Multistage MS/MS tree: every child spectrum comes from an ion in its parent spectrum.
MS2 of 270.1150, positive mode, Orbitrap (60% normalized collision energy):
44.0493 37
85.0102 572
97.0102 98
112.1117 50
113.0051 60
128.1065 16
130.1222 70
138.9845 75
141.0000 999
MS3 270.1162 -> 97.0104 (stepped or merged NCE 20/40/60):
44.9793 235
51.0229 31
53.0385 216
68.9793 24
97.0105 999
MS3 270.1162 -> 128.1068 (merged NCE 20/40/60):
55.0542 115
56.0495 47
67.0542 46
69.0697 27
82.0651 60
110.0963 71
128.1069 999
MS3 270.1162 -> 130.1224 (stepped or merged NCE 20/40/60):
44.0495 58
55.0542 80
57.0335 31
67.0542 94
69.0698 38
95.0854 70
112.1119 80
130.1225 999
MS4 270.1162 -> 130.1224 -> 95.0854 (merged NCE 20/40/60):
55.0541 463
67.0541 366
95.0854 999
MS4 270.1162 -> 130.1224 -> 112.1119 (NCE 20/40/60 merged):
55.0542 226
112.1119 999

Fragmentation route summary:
C13H20NO3S+ -(C8H15NO3)-> C5H5S+
C13H20NO3S+ -(C6H6O2S)-> C7H14NO+
C13H20NO3S+ -(C6H4O2S)-> C7H16NO+ -(H5NO)-> C7H11+
C13H20NO3S+ -(C6H4O2S)-> C7H16NO+ -(H2O)-> C7H14N+
{"adduct": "[M+H]+", "formula": "C13H19NO3S", "smiles": "O=C(O)c1sccc1CN1CCCCCC1CO"}
